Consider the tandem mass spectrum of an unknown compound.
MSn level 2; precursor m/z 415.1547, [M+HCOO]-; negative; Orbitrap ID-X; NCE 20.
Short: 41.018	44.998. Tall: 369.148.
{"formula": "C20H23ClN4O", "groups": "amide; benzene ring; indole; pyrazole; aryl chloride", "smiles": "CC(C)n1cc2c(n1)C(NC(=O)Cc1c[nH]c3cccc(Cl)c13)CCC2", "name": "2-(4-chloro-1H-indol-3-yl)-N-[2-(propan-2-yl)-4,5,6,7-tetrahydro-2H-indazol-7-yl]acetamide"}
